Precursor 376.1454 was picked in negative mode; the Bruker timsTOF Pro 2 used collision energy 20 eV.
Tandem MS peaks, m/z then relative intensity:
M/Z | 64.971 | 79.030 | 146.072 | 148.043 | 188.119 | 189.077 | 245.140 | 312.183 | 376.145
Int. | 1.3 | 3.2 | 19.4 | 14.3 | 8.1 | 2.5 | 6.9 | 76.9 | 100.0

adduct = [M-H]-
formula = C17H23N5O3S
smiles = Cn1ncc(C(=O)N2CC(S(=O)(=O)NC3CCCC3)C2)c1-n1cccc1
